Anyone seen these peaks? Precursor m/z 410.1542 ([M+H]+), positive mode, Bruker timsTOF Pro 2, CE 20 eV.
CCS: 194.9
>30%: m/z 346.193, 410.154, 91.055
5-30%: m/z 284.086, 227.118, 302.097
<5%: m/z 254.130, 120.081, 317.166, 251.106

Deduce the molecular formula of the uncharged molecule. C22H23N3O3S. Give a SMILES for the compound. O=S(=O)(Cc1ccccc1)N1CCC2(CC1)CC2c1nnc(-c2ccccc2)o1.
